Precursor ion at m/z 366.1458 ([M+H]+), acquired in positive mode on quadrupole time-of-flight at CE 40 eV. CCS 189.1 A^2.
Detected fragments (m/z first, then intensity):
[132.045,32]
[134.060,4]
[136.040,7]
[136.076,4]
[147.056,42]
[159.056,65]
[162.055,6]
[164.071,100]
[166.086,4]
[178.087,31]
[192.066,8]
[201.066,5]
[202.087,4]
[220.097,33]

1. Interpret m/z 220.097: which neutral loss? C8H6N2O
2. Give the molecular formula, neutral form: C20H19N3O4
3. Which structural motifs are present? amide, benzene ring
4. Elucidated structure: c1ccc2c(c1)c(=O)cnn2CCC(=O)Nc1ccc2c(c1)OCCCO2
5. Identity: N-(3,4-dihydro-2H-1,5-benzodioxepin-7-yl)-3-(4-oxo-1,4-dihydrocinnolin-1-yl)propanamide
